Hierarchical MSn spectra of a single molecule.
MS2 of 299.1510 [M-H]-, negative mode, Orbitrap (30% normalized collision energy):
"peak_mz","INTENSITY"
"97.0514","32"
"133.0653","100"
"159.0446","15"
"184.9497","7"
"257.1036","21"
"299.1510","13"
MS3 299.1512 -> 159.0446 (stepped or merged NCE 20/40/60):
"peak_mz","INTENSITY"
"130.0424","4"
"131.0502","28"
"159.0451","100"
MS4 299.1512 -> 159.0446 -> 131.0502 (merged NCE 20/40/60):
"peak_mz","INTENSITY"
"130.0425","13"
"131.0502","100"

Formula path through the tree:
C16H19N4O2- -(C6H12N4)-> C10H7O2- -(CO)-> C9H7O-
formula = C16H20N4O2
smiles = c1cccc2c1C(C(=O)NCc1nncn1C(C)C)CCO2
